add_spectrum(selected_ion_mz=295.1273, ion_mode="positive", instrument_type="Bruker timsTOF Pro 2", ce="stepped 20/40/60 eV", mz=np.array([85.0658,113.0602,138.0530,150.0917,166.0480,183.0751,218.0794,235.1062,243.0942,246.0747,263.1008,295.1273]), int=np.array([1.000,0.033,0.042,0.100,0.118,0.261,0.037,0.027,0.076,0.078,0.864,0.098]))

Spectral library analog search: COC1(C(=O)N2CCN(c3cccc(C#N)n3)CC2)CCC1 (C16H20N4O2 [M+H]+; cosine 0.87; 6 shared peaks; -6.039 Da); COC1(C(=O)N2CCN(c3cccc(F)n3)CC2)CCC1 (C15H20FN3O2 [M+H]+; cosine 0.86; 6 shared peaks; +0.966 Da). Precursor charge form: [M+H]+. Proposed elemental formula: C12H17F3N2O3. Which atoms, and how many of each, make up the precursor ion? C12H18F3N2O3+. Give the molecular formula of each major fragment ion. 263.1008 C11H14F3N2O2+; 183.0751 C6H10F3N2O+; 166.0480 C6H7F3NO+; 150.0917 C9H12NO+; 85.0658 C5H9O+. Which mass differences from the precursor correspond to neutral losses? CH4O (methanol) to 263.1008. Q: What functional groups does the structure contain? amide; methoxy; pyrrolidine; trifluoromethyl. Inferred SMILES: C(N)(=O)C1CN(C(=O)C2(OC)CCC2)CC1C(F)(F)F.
